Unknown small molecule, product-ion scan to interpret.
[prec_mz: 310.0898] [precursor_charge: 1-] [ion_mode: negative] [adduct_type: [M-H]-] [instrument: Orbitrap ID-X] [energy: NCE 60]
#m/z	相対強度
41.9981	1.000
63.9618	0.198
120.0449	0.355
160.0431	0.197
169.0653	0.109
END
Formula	C15H15F2NO4
Smiles	C1(F)(F)C2CCCOC21CNC(=O)c1cccc(C(=O)O)c1
